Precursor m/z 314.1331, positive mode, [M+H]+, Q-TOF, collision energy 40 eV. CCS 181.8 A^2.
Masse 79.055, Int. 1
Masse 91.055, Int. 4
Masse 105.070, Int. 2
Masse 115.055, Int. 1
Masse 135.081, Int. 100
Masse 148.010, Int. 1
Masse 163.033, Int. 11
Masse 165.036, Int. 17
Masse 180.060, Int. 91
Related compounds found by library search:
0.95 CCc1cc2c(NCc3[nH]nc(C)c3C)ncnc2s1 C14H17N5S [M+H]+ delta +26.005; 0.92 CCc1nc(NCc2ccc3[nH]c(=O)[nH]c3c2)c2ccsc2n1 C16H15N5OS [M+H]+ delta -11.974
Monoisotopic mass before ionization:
313.1249
Candidate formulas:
C9H21ClFN7S (+2.1 ppm), C14H17F6N (-2.2 ppm), C17H19N3OS (+3.0 ppm), C10H20FN3O7 (-8.6 ppm); 33 CHNOPSFCl formulas within 10 ppm
Candidate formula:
C17H19N3OS
Identify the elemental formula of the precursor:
C17H20N3OS+
Predicted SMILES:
CCc1cc2c(NCc3cc(C)c(O)c(C)c3)ncnc2s1
